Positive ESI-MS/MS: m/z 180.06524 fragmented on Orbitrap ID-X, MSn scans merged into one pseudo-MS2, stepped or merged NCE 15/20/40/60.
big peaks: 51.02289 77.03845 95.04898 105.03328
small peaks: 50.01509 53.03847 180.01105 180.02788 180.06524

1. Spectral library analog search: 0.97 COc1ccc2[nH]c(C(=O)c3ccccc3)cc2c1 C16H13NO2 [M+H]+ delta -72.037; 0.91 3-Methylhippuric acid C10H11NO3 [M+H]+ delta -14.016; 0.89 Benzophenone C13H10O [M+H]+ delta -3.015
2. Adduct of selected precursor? [M+H]+
3. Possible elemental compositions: C7H11F2NS (-0.4 ppm), C9H9NO3 (-1.6 ppm), C4H10ClN5O (+3.2 ppm)
4. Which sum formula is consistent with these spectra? C9H9NO3
5. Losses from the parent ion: C2H5NO2 (glycine) to 105.03328
6. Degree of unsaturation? 6
7. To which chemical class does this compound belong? Benzenoids > Benzene and substituted derivatives > Benzoic acids and derivatives
8. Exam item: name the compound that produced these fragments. Hippuric acid
9. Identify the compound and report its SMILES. O=C(O)CNC(=O)c1ccccc1
